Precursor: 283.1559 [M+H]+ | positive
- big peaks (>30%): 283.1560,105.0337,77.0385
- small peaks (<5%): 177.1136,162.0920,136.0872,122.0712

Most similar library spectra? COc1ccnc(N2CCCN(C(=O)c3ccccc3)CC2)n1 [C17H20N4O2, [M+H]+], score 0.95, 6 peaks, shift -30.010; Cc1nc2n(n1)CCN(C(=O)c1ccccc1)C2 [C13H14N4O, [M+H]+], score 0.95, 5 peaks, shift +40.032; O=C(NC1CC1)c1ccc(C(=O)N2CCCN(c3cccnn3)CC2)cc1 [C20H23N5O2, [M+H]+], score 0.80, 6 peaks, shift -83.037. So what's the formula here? C16H18N4O. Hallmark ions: 105.0337 = benzoyl; 77.0385 = phenyl. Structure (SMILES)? O=C(c1ccccc1)N1CCCN(c2ncccn2)CC1. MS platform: Bruker timsTOF Pro 2. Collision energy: stepped 20/40/60 eV. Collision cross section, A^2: 159.5.
